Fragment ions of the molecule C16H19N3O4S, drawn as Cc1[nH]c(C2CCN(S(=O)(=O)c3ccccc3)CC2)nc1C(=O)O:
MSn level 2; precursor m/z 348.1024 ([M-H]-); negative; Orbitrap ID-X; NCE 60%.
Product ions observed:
m/z | Abund | Annotation
63.9619 | 0.27 | O2S-
92.0501 | 0.30 | C6H6N-
93.0342 | 0.07 | 
120.0690 | 0.10 | C7H8N2-
133.0767 | 0.06 | C8H9N2-
135.0923 | 1.00 | C8H11N2-
141.0010 | 0.39 | C6H5O2S-
156.0119 | 0.36 | C6H6NO2S-
172.0637 | 0.30 | 
183.0918 | 0.10 | 
196.0994 | 0.05 | 
238.1337 | 0.05 | 
240.1500 | 0.15 | 
241.1214 | 0.45 | 
256.1450 | 0.14 | 
